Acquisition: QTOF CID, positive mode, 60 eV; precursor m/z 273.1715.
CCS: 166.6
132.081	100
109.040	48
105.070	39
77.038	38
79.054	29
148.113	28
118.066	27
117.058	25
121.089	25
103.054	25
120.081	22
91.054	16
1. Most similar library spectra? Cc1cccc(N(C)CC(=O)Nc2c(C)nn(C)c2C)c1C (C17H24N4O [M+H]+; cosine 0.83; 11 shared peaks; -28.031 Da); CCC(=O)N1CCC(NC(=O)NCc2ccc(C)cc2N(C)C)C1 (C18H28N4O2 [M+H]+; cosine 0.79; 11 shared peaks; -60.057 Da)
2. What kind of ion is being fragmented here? [M+H]+
3. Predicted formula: C15H20N4O
4. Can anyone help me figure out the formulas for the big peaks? 148.113 C10H14N+, 132.081 C9H10N+, 109.040 C5H5N2O+, 105.070 C8H9+, 77.038 C6H5+
5. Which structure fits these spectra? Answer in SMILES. Cc1ccc(CNC(=O)c2cnn(C)c2)c(N(C)C)c1
